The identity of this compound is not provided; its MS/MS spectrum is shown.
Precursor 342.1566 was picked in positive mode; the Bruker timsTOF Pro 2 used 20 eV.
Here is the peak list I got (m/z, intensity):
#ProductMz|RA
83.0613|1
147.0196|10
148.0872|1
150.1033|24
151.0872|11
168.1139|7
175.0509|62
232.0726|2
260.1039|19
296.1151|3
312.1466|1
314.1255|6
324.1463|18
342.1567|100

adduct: [M+H]+
formula: C17H19N5O3
smiles: CCc1noc2ncc(C(=O)NC3CCOC3c3ccnn3C)cc12
